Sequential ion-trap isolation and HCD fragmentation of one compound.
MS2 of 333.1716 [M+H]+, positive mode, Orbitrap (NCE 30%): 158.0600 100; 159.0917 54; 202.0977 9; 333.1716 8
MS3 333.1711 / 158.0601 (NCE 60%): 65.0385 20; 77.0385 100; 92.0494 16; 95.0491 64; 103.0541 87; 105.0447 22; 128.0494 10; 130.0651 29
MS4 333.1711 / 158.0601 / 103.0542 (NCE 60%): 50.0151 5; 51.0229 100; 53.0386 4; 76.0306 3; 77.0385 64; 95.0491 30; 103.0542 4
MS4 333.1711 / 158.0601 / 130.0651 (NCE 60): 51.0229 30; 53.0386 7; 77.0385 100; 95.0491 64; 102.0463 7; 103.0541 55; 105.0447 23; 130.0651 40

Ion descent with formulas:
C20H21N4O+, minus C10H13N3 gives C10H8NO+, minus C2HNO gives C8H7+
C20H21N4O+, minus C10H13N3 gives C10H8NO+, minus CO gives C9H8N+
Formula: C20H20N4O
Smiles: Cn1cc(C(=O)NCCc2nc3ccccc3n2C)c2ccccc21
